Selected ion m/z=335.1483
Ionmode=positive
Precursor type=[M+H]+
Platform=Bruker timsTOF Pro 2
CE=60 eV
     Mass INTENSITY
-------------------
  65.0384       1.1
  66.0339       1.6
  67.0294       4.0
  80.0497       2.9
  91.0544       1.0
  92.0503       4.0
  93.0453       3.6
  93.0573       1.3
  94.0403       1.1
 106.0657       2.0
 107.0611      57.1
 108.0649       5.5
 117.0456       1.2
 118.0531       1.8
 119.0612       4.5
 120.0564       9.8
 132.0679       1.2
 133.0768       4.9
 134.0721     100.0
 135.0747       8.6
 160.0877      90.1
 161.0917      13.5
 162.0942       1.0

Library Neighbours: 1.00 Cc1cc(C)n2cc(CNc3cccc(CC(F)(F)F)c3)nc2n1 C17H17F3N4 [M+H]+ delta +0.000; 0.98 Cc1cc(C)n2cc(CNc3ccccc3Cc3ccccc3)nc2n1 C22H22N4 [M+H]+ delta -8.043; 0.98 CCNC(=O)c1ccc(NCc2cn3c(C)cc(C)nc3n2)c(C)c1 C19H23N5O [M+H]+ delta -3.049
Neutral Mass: 334.1405
Candidate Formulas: C13H23ClN4O4 (+0.7 ppm), C17H17F3N4 (+1.5 ppm), C14H18F4N4O (-1.9 ppm), C16H25Cl2FN2 (+9.4 ppm); 57 CHNOPSFCl formulas within 10 ppm
Formula: C17H17F3N4
Precursor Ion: C17H18F3N4+
Fragments: 160.0877 C9H10N3+, 134.0721 C7H8N3+, 92.0503 C6H6N+
Smiles: Cc1cc(C)n2cc(CNc3ccccc3CC(F)(F)F)nc2n1
